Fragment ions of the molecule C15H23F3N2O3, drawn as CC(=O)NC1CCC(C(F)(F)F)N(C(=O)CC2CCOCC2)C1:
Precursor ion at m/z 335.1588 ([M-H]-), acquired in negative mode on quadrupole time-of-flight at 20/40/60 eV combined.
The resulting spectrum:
strong (>30%): 335.159 315.153 209.090
medium (5-30%): 169.078 139.087 253.136 189.084 295.146 125.060 273.143 275.141
CCS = 171.7
